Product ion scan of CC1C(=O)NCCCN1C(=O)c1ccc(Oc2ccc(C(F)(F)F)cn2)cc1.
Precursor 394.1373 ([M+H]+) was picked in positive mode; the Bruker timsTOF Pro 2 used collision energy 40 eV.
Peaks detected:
{238.048[16]; 266.044[100]; 323.102[12]}
